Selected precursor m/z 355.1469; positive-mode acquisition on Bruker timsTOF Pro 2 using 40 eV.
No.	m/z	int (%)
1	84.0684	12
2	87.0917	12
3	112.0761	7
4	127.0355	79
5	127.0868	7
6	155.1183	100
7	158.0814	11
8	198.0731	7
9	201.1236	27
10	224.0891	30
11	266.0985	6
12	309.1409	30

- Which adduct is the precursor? [M+H]+
- Uncharged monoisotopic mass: 354.1391
- Formula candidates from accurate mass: C17H20F2N2O4 (+1.4 ppm), C20H19FN2O3 (+4.7 ppm), C20H22ClF3 (+9.6 ppm), C22H20F2O2 (-9.9 ppm); 77 CHNOPSFCl formulas within 10 ppm
- Give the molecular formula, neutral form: C17H20F2N2O4
- Annotation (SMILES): O=C(Cc1cc(F)ccc1F)N1CCN(C2(C(=O)O)CCOC2)CC1
